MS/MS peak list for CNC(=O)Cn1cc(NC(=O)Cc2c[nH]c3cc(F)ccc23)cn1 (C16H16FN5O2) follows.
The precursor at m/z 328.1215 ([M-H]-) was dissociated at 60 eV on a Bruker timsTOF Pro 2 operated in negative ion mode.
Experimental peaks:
[
- 81.033: 4
- 81.036: 4
- 107.012: 3
- 108.020: 7
- 126.035: 59
- 134.042: 3
- 146.041: 100
- 148.057: 36
]
